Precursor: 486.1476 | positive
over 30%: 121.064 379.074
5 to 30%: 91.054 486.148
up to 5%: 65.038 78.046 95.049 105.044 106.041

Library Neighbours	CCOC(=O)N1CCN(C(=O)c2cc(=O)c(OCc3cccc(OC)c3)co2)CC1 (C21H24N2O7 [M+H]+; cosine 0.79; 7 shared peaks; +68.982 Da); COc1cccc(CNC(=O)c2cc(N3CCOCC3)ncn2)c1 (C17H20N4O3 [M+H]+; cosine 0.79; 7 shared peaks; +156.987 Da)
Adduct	[M+H]+
Formula	C27H23N3O4S
Fragments	379.074 C20H15N2O4S+; 121.064 C8H9O+; 95.049 C6H7O+; 91.054 C7H7+
Diagnostic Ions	91.054 = benzyl/tropylium
Rdbe	18
Smiles	COc1cccc(Cn2c(SCC(=O)NCc3ccccc3)nc3c(oc4ccccc43)c2=O)c1
Instrument	Orbitrap ID-X
Collision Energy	NCE 15/20/60 merged
